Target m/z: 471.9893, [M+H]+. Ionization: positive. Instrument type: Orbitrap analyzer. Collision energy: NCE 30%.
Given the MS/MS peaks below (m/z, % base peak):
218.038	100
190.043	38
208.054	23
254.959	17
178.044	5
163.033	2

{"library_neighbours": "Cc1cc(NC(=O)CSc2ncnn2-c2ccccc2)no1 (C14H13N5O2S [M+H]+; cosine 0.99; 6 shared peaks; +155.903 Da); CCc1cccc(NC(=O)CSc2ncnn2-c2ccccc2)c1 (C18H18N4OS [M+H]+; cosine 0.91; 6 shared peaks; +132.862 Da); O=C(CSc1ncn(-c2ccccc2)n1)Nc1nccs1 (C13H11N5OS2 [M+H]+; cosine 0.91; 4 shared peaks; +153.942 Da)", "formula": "C19H14BrN5OS2", "fragments": "254.959 C9H8BrN2S+, 218.038 C10H8N3OS+, 190.043 C9H8N3S+", "smiles": "O=C(CSc1ncn(-c2ccccc2)n1)Nc1nc(-c2ccc(Br)cc2)cs1"}
